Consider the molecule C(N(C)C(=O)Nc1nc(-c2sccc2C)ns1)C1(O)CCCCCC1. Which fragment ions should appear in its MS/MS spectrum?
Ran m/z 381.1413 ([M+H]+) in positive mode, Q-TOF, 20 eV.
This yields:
381.142;32%(C17H25N4O2S2+) 363.131;100%(C17H23N4OS2+) 255.038;11%(C9H11N4OS2+) 223.996;80%(C8H6N3OS2+) 198.016;3%(C7H8N3S2+) 158.155;66%(C9H20NO+) 140.144;67%(C9H18N+)
